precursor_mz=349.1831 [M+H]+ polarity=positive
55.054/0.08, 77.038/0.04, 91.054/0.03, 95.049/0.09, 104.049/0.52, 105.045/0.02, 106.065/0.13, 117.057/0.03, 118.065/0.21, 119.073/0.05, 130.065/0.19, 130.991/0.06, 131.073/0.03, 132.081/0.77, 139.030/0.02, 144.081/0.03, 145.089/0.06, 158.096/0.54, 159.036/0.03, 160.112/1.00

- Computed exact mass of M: 348.1762
- Which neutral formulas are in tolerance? C18H22F2N4O (-1.0 ppm), C17H26F2O5 (+2.9 ppm), C15H28F4O2S (+3.5 ppm); 21 CHNOPSFCl formulas within 5 ppm
- Which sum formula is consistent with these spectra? C18H22F2N4O
- Which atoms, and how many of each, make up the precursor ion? C18H23F2N4O+
- Fragment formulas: 160.112 C11H14N+; 158.096 C11H12N+; 132.081 C9H10N+
- Index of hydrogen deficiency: 9
- Functional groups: amide; aniline nitrogen; benzene ring; piperidine; pyrazole
- Enter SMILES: c1ccccc1N1CCCC(N(C)C(=O)c2ccnn2CC(F)F)C1
- Compound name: 1-(2,2-difluoroethyl)-N-methyl-N-(1-phenylpiperidin-3-yl)-1H-pyrazole-5-carboxamide
- MS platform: Orbitrap ID-X
- Collision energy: 60% (normalized)
